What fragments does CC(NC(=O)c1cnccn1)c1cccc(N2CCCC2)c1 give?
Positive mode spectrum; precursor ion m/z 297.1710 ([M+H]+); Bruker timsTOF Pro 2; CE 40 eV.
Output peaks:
# m/z	intensité	attribution
105.070	5	C8H9+
117.058	4	C8H7N+
118.065	3	C8H8N+
130.065	3	C9H8N+
131.073	2	C9H9N+
132.081	19	C9H10N+
144.082	2	C10H10N+
145.089	4	C10H11N+
146.096	4	C10H12N+
147.104	2	C10H13N+
158.097	2	C11H12N+
159.105	3	C11H13N+
172.113	27	C12H14N+
174.128	100	C12H16N+
175.087	2	C10H11N2O+
217.134	3	C13H17N2O+
